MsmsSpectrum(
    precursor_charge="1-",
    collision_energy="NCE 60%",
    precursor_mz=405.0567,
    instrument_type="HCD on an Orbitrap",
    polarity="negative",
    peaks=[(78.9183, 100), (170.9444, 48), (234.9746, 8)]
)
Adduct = [M-H]-
Precursor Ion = C17H18BrN4O3-
Fragments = 170.9444 C6H4BrO-; 78.9183 Br-
Diagnostic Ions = 78.9183 = bromide
Formula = C17H19BrN4O3
Rdbe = 10
Smiles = CC(Oc1ccc(Br)cc1)C(=O)Nc1cnn(CC(=O)NC2CC2)c1
